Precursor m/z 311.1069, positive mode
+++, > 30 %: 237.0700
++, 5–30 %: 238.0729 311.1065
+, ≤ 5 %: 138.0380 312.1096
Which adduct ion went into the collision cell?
[M+H]+
Possible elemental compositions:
C13H16FN4O2P (+0.4 ppm), C11H19FN2O5S (-0.8 ppm), C14H18N2O4S (+2.9 ppm), C20H13F3 (+8.7 ppm), C11H14N6O5 (-9.5 ppm); 55 CHNOPSFCl formulas within 10 ppm
What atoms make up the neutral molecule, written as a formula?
C14H18N2O4S
Exercise: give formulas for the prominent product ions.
237.0700 C11H13N2O2S+
Canonical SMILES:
CCOC(=O)C(C)(C)c1csc(CN2C(=O)CCC2=O)n1
Which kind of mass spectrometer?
Bruker timsTOF Pro 2
Energy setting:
20 eV
Collision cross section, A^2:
170.2
